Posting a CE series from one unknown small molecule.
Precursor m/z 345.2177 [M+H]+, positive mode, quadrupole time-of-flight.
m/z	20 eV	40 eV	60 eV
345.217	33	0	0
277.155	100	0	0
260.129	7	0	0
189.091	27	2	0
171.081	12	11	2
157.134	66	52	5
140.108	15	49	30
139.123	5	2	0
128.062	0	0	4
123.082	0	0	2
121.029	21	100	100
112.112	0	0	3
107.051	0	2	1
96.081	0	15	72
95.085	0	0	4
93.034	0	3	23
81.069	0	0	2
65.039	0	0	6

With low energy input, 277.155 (C15H21N2O3+) is the prominent product ion; with high energy input, 121.029 (C7H5O2+) is.
Major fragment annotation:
277.155 C15H21N2O3+; 189.091 C12H13O2+; 171.081 C12H11O+; 157.134 C8H17N2O+; 140.108 C8H14NO+; 121.029 C7H5O2+; 96.081 C6H10N+; 93.034 C6H5O+
Molecular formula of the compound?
C20H28N2O3
Structural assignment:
NC(=O)CCC1CCCN(C(=O)c2ccccc2OC2CCCC2)C1
